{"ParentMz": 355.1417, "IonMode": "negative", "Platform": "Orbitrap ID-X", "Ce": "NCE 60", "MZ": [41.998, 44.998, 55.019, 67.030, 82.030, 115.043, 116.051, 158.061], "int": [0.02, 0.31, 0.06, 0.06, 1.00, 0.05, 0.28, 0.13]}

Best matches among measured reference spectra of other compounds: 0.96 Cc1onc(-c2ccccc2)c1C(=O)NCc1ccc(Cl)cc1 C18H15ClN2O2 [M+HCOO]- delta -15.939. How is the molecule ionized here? [M+HCOO]-. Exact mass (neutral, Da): 310.1430. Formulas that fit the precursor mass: C10H18N10S (-0.5 ppm), C9H20ClFN8O (+0.8 ppm), C12H21F3N4S (-1.3 ppm), C11H24Cl2N6 (-1.5 ppm), C17H18N4O2 (+1.7 ppm); 17 CHNOPSFCl formulas within 5 ppm. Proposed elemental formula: C17H18N4O2. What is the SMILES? O=C(NCCCn1ccnc1)c1c(-c2ccccc2)noc1C.
